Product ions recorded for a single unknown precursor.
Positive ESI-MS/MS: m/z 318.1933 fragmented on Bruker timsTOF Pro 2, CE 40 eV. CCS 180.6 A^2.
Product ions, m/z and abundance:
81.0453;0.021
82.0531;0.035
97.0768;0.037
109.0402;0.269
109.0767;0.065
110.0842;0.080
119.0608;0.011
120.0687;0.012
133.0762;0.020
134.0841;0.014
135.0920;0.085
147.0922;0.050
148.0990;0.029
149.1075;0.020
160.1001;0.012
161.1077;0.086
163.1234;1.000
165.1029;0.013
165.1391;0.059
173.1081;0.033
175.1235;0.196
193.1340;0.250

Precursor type [M+H]+; M(neutral) = 318.1933 - 1.0073 = 317.1860 Da.
15 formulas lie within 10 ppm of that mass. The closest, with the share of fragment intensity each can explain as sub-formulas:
C13H24FN5O3 -0.9 ppm, 81%
C14H28N3O3P -2.5 ppm, 81%
C16H23N5O2 +2.7 ppm, 97%
C13H27N5O2S -8.0 ppm, 80%
C11H21F2N9 -8.7 ppm, 74%
Formula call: C16H23N5O2 | +2.7 ppm | RDBE 8
Fragment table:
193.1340 C11H17N2O+, loss of C5H7N3O
175.1235 C11H15N2+, loss of C5H9N3O2
163.1234 C10H15N2+, loss of C6H9N3O2
161.1077 C10H13N2+, loss of C6H11N3O2
135.0920 C8H11N2+, loss of C8H13N3O2
110.0842 C6H10N2+, loss of C10H14N3O2
109.0402 C5H5N2O+, loss of C11H19N3O
Annotated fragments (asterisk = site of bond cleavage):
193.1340 *C(c1nccn1CC)C1CCOCC1
110.0842 *C(*)c1nccn1CC
109.0402 *C(=O)c1cnn(C)c1
Solution: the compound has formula C16H23N5O2 and SMILES CCn1ccnc1C(NC(=O)c1cnn(C)c1)C1CCOCC1.
